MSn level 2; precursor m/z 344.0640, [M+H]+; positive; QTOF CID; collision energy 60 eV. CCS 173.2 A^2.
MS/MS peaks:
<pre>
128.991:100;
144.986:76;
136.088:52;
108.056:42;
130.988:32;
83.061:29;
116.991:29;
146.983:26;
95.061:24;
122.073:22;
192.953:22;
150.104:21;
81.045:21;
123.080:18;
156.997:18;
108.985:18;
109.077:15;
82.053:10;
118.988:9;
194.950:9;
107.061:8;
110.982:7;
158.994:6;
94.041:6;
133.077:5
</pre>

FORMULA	C14H15ClFN3O2S
RDBE	8
SMILES	Cn1nccc1C1CCCN1S(=O)(=O)c1ccc(Cl)cc1F
